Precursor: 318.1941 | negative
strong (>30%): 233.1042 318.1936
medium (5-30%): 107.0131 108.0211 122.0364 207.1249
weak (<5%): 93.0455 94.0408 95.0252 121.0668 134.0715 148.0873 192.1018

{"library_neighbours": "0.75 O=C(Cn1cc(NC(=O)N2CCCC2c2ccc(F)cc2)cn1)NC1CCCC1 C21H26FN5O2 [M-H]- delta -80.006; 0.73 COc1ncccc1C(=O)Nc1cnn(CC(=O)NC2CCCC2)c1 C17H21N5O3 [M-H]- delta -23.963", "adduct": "[M-H]-", "formula": "C16H25N5O2", "fragments": "233.1042 C11H13N4O2-; 207.1249 C10H15N4O-; 148.0873 C8H10N3-; 122.0364 C5H4N3O-; 108.0211 C4H2N3O-", "smiles": "CN(C(=O)Nc1cnn(CC(=O)NC2CCCC2)c1)C1CCC1", "instrument": "Bruker timsTOF Pro 2", "collision_energy": "20/40/60 eV combined", "ccs": "182.2"}
